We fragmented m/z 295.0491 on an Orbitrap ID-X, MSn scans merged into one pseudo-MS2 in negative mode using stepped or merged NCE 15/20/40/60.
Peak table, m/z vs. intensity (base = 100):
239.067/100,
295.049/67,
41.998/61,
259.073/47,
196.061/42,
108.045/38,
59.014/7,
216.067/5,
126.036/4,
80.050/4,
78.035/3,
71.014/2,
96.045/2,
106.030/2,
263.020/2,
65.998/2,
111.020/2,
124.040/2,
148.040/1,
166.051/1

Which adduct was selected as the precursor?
[M+Cl]-
Top-ranked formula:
C10H13FN2O5
Elemental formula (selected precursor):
C10H13ClFN2O5-
What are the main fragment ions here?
259.073 C10H12FN2O5-; 239.067 C10H11N2O5-; 41.998 CNO-
Neutral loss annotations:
ClH (hydrogen chloride) to 259.073
Any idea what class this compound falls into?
Pyrimidine nucleosides / Pyrimidine 2-deoxyribonucleosides
Enter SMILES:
CC1(F)C(O)C(CO)OC1n1ccc(=O)[nH]c1=O
